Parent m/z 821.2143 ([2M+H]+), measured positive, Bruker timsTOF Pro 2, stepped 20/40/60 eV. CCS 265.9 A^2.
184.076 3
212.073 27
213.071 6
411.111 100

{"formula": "C22H19ClN2O4", "smiles": "O=C(NC(Cc1cccc(Cl)c1)C(=O)O)c1cccc(OCc2cccnc2)c1"}
